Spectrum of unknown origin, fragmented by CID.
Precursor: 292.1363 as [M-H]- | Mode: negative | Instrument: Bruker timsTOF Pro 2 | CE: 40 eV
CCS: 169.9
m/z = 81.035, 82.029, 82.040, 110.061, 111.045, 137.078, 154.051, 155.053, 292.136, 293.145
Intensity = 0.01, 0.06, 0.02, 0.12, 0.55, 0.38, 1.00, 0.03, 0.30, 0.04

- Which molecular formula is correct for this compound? C16H20FNO3
- Any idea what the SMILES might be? CC(C)(C(=O)NC1CCC(C(=O)O)C1)c1cccc(F)c1
- What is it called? 3-[2-(3-fluorophenyl)-2-methylpropanamido]cyclopentane-1-carboxylic acid
